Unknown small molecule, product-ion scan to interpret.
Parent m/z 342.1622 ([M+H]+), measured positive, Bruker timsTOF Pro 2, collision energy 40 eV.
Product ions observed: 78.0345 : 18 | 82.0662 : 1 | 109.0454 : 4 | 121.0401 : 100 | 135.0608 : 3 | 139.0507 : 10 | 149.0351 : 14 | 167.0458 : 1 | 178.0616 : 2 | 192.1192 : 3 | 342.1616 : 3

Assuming [M+H]+, what neutral mass results? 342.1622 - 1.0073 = 341.1549 Da.
Searched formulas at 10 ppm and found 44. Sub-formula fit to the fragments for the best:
C16H21F2N3O3 -0.5 ppm, 99%
C19H20FN3O2 +2.8 ppm, 98%
C16H24FN3O2S -7.0 ppm, 98%
Both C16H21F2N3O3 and C19H20FN3O2 rationalize the MS/MS pattern to the same extent, and the correct formula is C19H20FN3O2 (+2.8 ppm, RDBE 11).
The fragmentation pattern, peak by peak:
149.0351 C7H5N2O2+, loss of C12H16FN
121.0401 C6H5N2O+, loss of C13H16FNO
109.0454 C7H6F+, loss of C12H15N3O2; fluorobenzyl
The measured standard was 6-{4-[(3-fluorophenyl)methyl]piperidine-1-carbonyl}pyridine-3-carboxamide (C19H20FN3O2), SMILES NC(=O)c1ccc(C(=O)N2CCC(Cc3cccc(F)c3)CC2)nc1.
